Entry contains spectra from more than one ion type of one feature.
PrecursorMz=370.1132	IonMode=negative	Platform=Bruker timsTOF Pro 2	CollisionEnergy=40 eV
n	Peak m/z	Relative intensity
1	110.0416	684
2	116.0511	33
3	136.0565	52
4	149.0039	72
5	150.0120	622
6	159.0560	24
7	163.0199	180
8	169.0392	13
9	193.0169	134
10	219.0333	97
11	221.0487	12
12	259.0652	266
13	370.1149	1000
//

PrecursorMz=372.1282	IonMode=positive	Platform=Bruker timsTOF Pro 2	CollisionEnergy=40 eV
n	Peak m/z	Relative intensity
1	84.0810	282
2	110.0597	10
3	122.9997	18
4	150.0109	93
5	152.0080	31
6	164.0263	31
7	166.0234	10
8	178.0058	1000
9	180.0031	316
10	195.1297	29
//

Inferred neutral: 371.1205 from 370.1132 as [M-H]-, 371.1209 from 372.1282 as [M+H]+
Chemical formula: C20H19ClFN3O. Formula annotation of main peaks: from the [M-H]- precursor, 259.0652 C14H12ClN2O-; 219.0333 C11H8ClN2O-; 193.0169 C9H6ClN2O-; 150.0120 C8H5ClN-; 110.0416 C6H5FN-. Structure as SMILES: O=C(c1[nH]c2ccccc2c1Cl)N1CCC(Nc2ccc(F)cc2)CC1. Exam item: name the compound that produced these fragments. 1-(3-chloro-1H-indole-2-carbonyl)-N-(4-fluorophenyl)piperidin-4-amine.
